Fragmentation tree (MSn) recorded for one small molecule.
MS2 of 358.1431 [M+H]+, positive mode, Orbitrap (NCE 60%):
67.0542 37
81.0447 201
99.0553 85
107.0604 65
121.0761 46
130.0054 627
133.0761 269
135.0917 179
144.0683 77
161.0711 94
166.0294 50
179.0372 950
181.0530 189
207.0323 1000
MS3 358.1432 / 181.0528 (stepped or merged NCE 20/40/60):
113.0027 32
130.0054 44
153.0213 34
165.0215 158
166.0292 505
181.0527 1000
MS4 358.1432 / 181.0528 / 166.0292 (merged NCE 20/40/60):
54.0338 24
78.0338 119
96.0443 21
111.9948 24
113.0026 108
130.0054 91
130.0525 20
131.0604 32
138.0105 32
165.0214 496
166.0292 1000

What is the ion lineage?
C18H21ClN5O+, minus C9H11N3O gives C9H10ClN2+, minus CH3 gives C8H7ClN2+
{"formula": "C18H20ClN5O", "name": "1-{6-chloro-2-ethylimidazo[1,2-a]pyridine-3-carbonyl}-3-(1H-pyrazol-5-yl)piperidine", "smiles": "CCc1nc2ccc(Cl)cn2c1C(=O)N1CCCC(c2ccn[nH]2)C1"}
